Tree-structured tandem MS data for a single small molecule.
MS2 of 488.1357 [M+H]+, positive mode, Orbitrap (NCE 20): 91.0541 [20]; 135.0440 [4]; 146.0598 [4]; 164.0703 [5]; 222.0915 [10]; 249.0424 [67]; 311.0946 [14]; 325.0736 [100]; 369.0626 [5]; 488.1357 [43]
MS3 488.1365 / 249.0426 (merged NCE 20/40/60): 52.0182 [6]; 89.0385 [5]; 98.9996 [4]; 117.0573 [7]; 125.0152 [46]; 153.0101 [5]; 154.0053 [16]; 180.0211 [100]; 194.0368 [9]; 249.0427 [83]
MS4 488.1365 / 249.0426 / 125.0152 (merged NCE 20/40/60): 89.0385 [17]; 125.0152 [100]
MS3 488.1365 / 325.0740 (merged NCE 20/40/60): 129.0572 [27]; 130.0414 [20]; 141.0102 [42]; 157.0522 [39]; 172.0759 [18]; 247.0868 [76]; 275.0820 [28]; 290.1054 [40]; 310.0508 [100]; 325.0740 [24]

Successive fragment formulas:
C27H23ClN3O4+, minus C15H13NO2 gives C12H10ClN2O2+, minus C5H4N2O2 gives C7H6Cl+
Molecular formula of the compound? C27H22ClN3O4
Translate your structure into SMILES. Cn1nc(C(=O)N(Cc2ccccc2)Cc2ccc(C(=O)O)cc2)c2c1-c1cc(Cl)ccc1OC2
So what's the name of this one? Nidufexor
